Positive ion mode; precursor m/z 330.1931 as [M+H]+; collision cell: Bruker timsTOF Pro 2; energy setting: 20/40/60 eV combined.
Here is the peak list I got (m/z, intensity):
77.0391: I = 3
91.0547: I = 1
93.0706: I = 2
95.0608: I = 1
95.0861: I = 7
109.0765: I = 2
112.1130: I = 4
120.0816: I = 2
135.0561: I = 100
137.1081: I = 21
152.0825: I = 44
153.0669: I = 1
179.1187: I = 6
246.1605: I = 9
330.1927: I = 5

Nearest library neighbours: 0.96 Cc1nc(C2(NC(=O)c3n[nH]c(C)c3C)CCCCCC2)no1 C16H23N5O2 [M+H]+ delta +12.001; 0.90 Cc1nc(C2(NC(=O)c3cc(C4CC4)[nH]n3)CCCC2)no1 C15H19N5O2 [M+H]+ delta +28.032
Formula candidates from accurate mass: C17H23N5O2 (+2.0 ppm), C14H27ClF3N3 (+3.8 ppm), C10H28FN7S2 (+8.1 ppm); 26 CHNOPSFCl formulas within 10 ppm
Formula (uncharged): C17H23N5O2
Assign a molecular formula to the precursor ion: C17H24N5O2+
Major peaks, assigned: 246.1605 C14H20N3O+, 179.1187 C10H15N2O+, 152.0825 C7H10N3O+, 137.1081 C8H13N2+, 135.0561 C7H7N2O+, 112.1130 C7H14N+, 95.0861 C7H11+
Compute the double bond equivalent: 9
Compound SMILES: Cc1nc(C2(NC(=O)c3n[nH]c4c3CCC4)CCCCCC2)no1
